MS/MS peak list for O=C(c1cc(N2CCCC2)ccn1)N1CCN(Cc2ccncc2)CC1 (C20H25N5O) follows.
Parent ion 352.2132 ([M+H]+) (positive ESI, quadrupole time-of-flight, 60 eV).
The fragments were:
mass:78.034 I:3 annotation:C5H4N+
mass:80.050 I:5 annotation:C5H6N+
mass:92.050 I:7 annotation:C6H6N+
mass:103.055 I:3
mass:105.045 I:7 annotation:C6H5N2+
mass:106.066 I:3 annotation:C7H8N+
mass:118.065 I:5 annotation:C8H8N+
mass:119.061 I:6 annotation:C7H7N2+
mass:120.081 I:9 annotation:C8H10N+
mass:121.078 I:5 annotation:C7H9N2+
mass:130.065 I:8 annotation:C9H8N+
mass:132.068 I:4 annotation:C8H8N2+
mass:145.076 I:3 annotation:C9H9N2+
mass:147.092 I:100 annotation:C9H11N2+
mass:174.103 I:10 annotation:C10H12N3+
mass:218.129 I:8 annotation:C12H16N3O+
